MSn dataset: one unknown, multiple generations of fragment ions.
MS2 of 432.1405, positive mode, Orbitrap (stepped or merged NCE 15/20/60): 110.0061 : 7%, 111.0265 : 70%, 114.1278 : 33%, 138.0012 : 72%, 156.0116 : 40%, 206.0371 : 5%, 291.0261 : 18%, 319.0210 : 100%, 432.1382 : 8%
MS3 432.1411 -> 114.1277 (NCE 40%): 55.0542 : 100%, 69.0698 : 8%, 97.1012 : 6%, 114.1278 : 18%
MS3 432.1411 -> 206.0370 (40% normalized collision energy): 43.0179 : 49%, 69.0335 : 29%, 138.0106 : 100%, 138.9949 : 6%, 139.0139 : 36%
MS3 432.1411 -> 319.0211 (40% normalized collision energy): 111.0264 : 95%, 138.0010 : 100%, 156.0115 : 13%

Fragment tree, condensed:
C21H26N3O3S2+ -(C14H10N2O3S2)-> C7H16N+
C21H26N3O3S2+ -(C12H18O2S)-> C9H8N3OS+
C21H26N3O3S2+ -(C7H15N)-> C14H11N2O3S2+
Precursor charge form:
[M]+
Provide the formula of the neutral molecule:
C21H26N3O3S2+
Which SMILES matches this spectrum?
CCC1CCCCN1C(=O)C[N+]1=C2C=CSC2C(=O)N(CCc2cccs2)C1=O
